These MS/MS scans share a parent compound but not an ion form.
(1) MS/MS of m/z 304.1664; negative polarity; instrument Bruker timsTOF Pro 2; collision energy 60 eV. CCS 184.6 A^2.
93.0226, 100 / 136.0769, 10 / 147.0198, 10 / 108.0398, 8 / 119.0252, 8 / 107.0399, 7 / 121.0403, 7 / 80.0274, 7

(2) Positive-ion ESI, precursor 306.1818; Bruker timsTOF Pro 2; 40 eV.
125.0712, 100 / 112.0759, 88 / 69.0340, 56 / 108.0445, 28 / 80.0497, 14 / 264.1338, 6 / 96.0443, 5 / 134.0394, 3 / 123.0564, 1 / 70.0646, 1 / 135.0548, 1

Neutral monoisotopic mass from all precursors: 305.1737 from 304.1664 as [M-H]-; 305.1745 from 306.1818 as [M+H]+.
Formula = C16H23N3O3
Fragments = from the [M+H]+ precursor, 125.0712 C6H9N2O+; 112.0759 C6H10NO+; 108.0445 C6H6NO+; 80.0497 C5H6N+; 69.0340 C4H5O+
Smiles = CCOCC(=O)N1CCC(C(=O)Nc2cc(C)ccn2)CC1
